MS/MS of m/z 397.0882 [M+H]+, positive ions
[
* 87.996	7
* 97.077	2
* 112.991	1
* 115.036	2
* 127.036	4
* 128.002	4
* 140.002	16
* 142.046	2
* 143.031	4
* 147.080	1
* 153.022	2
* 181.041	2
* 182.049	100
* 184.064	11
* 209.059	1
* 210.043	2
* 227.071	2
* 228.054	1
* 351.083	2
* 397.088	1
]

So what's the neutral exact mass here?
396.0801
What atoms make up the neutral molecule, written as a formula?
C17H15ClF2N4O3
Which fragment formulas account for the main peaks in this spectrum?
143.031 C7H5F2O+; 128.002 C4H3ClN3+; 127.036 C7H5F2+
DBE:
11
Proposed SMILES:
C(NC(=O)c1nc(N2CCCC2)ncc1Cl)(C(=O)O)c1cc(F)ccc1F
Instrument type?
Bruker timsTOF Pro 2
Energy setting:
40 eV
Collision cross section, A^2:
192.9
